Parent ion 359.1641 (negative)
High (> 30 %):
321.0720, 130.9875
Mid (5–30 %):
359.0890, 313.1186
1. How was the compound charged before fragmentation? [M+Cl]-
2. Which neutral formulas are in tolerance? C19H24N4O (-1.0 ppm), C16H33FOS2 (-3.0 ppm), C12H21FN10 (+3.8 ppm); 12 CHNOPSFCl formulas within 5 ppm
3. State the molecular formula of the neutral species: C19H24N4O
4. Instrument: Orbitrap ID-X
5. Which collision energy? 15% (normalized)
